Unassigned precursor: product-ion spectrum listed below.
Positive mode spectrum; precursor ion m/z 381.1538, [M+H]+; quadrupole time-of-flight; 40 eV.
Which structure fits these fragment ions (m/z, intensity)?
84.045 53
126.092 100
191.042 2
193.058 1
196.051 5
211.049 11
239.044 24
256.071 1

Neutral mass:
380.1460
What's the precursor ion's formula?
C18H20F3N4O2+
Fragment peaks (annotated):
239.044 C11H6F3N2O+, 211.049 C10H6F3N2+, 126.092 C7H12NO+, 84.045 C4H6NO+
State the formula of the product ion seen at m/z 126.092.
C7H12NO+
If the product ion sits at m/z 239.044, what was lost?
C7H14N2O
Elemental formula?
C18H19F3N4O2
Degrees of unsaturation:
10
functional_groups:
amide; lactam; benzene ring; pyrazole; trifluoromethyl
Top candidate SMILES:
CC(C)N1CC(NC(=O)c2cccc(-n3nccc3C(F)(F)F)c2)CC1=O
